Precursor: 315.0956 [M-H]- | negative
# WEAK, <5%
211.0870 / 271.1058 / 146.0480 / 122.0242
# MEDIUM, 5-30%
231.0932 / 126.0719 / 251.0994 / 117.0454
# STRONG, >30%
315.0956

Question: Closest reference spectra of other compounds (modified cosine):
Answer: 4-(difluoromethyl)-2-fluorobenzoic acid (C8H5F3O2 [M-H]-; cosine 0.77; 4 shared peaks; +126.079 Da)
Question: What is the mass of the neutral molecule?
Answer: 316.1035
Question: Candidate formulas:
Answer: C19H18ClFO (-0.5 ppm), C9H16ClF3N6O (+0.8 ppm), C14H15F3N2O3 (-1.9 ppm), C22H17Cl (+3.2 ppm); 32 CHNOPSFCl formulas within 5 ppm
Question: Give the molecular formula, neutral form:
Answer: C14H15F3N2O3
Question: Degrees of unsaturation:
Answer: 7
Question: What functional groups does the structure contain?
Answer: carboxylic acid; amide; pyridine; pyrrolidine; trifluoromethyl
Question: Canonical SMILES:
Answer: CC1(C)C(C(F)(F)F)CCN1C(=O)c1ccnc(C(=O)O)c1
Question: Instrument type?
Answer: Orbitrap ID-X
Question: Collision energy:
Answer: stepped or merged NCE 20/30/60
